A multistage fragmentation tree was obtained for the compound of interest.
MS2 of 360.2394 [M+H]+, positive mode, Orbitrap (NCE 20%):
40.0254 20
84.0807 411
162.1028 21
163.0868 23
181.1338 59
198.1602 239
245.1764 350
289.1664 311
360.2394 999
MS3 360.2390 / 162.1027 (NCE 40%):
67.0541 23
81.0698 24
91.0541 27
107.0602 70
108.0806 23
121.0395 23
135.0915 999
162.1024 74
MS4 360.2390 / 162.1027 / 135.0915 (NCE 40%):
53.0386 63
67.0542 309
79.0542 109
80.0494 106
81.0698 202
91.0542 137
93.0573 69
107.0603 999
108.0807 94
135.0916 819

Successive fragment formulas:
C19H30N5O2+, minus C10H18N2O2 gives C9H12N3+, minus CHN gives C8H11N2+
Neutral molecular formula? C19H29N5O2. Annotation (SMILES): O=C(Cc1n[nH]c2c1CCCC2)NC1CCCN(C(=O)N2CCCC2)C1.
